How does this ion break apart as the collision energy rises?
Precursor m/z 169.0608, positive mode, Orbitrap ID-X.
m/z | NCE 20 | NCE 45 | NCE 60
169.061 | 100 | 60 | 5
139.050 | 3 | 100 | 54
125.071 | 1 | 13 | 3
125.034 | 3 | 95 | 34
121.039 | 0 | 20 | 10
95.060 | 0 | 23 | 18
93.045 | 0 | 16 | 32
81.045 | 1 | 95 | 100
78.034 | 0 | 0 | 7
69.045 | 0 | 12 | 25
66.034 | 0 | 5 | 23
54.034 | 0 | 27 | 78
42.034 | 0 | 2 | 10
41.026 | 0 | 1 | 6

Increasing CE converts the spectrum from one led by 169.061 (C7H9N2O3+) to one led by 81.045 (C4H5N2+).
Name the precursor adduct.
[M+H]+
Annotate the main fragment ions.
139.050 C6H7N2O2+, 125.071 C6H9N2O+, 125.034 C5H5N2O2+, 121.039 C6H5N2O+, 95.060 C5H7N2+, 93.045 C5H5N2+, 81.045 C4H5N2+, 69.045 C3H5N2+
Candidate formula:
C7H8N2O3
Proposed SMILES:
O=C(O)c1cnc2n1CCOC2
